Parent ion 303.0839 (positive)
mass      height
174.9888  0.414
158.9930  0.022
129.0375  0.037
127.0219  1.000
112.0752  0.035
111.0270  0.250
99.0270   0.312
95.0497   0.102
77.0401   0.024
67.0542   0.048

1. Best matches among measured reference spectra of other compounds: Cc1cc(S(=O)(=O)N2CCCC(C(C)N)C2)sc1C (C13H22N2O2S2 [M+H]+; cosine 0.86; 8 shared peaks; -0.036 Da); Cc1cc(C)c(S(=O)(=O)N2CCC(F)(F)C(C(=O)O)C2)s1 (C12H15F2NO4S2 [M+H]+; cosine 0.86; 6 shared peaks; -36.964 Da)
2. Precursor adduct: [M+H]+
3. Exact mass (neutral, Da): 302.0759
4. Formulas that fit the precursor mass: C12H18N2O3S2 (+2.4 ppm), C10H23O4PS2 (-3.0 ppm), C8H14F3N4O3P (+3.5 ppm), C11H14N2O8 (+5.3 ppm), C10H7FN10O (-7.3 ppm); 57 CHNOPSFCl formulas within 10 ppm
5. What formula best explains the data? C12H18N2O3S2
6. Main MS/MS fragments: 174.9888 C6H7O2S2+; 111.0270 C6H7S+; 99.0270 C5H7S+
7. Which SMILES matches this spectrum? Cc1cc(S(=O)(=O)NC2CCCC2C(N)=O)sc1C
8. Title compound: 2-(4,5-dimethylthiophene-2-sulfonamido)cyclopentane-1-carboxamide
9. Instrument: Bruker timsTOF Pro 2
10. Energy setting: 40 eV
11. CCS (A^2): 234.9
